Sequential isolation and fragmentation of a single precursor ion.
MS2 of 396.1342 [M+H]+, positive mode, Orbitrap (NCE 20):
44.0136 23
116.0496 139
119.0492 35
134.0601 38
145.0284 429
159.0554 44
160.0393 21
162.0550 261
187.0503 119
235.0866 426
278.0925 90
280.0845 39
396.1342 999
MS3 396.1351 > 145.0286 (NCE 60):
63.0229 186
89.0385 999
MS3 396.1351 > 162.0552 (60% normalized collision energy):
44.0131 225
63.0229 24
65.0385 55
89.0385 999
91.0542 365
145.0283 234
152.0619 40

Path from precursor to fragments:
C24H18N3O3+ -(C15H13N3O)-> C9H5O2+
C24H18N3O3+ -(C15H10N2O)-> C9H8NO2+
Q: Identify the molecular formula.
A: C24H17N3O3
Q: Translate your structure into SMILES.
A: N#Cc1ccccc1COc1ccc(C=NNC(=O)c2cc3ccccc3o2)cc1
